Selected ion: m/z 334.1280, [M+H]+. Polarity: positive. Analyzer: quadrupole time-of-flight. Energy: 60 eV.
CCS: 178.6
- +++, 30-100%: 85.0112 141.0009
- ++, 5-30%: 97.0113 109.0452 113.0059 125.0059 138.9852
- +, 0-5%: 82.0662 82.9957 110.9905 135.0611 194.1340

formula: C18H20FNO2S
name: 3-({4-[(2-fluorophenyl)methyl]piperidin-1-yl}methyl)thiophene-2-carboxylic acid
smiles: O=C(O)c1sccc1CN1CCC(Cc2ccccc2F)CC1
